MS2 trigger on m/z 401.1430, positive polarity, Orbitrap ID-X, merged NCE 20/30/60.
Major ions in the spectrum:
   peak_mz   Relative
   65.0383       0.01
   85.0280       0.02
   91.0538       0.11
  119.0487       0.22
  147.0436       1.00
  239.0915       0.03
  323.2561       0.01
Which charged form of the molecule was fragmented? [M+H]+. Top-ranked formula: C18H24O10. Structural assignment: OC1C(CO)OC(OCC(O)COC(=O)C=Cc2ccc(O)cc2)C(O)C1O. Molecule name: Regaloside A. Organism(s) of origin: Lilium brownii, Lilium auratum, Fritillaria camschatcensis, among others.
